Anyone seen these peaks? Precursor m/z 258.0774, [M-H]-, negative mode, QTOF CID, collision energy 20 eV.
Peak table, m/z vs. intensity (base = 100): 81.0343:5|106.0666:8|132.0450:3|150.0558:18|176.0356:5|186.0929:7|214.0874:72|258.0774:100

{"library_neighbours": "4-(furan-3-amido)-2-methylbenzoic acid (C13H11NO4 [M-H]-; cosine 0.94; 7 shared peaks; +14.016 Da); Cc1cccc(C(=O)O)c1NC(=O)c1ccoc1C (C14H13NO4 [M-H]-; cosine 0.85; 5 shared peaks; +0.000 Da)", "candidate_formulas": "C14H13NO4 (+0.8 ppm), C11H14FNO5 (-3.6 ppm), C9H14ClN5O2 (+4.1 ppm), C8H18ClNO6 (+9.3 ppm), C7H18NO7P (+10.0 ppm); 23 CHNOPSFCl formulas within 10 ppm", "formula": "C14H13NO4", "fragments": "214.0874 C13H12NO2-, 186.0929 C12H12NO-, 176.0356 C9H6NO3-, 150.0558 C8H8NO2-, 106.0666 C7H8N-, 81.0343 C5H5O-", "smiles": "C(=O)(Nc1ccc(C(=O)O)c(C)c1)c1ccoc1C", "name": "2-methyl-4-(2-methylfuran-3-amido)benzoic acid"}
